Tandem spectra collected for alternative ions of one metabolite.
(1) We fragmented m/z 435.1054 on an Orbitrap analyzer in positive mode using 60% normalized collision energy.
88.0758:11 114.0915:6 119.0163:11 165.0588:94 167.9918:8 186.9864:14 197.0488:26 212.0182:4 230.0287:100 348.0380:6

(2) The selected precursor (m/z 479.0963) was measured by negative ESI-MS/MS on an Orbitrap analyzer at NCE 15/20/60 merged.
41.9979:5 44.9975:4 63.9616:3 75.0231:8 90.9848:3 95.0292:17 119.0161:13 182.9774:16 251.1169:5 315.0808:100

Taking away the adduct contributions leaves 434.0981 from 435.1054 as [M+H]+; 434.0981 from 479.0963 as [M+HCOO]-.
What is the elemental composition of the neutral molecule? C17H23FN2O6S2. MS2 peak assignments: from the [M+HCOO]- precursor, 41.9979 CNO-. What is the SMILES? O=C(NCCN1CCOCC1)c1cc(S(=O)(=O)C2CCS(=O)(=O)C2)ccc1F.
